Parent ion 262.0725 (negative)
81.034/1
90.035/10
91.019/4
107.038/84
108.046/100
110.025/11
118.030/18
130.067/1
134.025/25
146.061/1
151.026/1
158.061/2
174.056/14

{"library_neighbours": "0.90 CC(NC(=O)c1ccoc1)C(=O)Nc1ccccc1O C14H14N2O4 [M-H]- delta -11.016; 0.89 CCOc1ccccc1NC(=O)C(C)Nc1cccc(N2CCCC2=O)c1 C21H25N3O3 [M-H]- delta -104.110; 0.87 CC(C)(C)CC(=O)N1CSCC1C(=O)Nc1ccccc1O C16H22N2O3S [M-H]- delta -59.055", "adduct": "[M-H]-", "neutral_mass": "263.0794", "formula": "C13H13NO5", "fragments": "134.025 C7H4NO2-; 108.046 C6H6NO-; 107.038 C6H5NO-", "smiles": "O=C1N(c2ccc(C(=O)O)c(O)c2)C(=O)CC1(C)C", "instrument": "Bruker timsTOF Pro 2", "collision_energy": "60 eV", "ccs": "159.4"}
